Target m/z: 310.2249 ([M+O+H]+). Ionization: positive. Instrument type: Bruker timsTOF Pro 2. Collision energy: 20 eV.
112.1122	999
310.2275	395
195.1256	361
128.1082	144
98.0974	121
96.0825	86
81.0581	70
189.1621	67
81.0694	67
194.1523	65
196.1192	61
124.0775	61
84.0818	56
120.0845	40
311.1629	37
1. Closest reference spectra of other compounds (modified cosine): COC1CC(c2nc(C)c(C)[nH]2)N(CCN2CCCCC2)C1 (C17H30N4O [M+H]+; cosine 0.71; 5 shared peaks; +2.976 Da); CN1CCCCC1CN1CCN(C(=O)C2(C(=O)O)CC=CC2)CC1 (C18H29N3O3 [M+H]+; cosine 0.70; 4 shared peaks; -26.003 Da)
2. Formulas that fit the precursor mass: C12H28FN5O2 (0.0 ppm), C13H32N3O2P (-1.7 ppm), C14H32ClN3O (-2.3 ppm), C15H27N5O (+3.9 ppm), C14H31NO5 (+8.5 ppm); 6 CHNOPSFCl formulas within 10 ppm
3. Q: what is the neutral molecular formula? C15H27N5O
4. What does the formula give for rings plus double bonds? 5
5. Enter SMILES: CN1CCCC1CCN1CCCC(n2cc(CO)nn2)C1
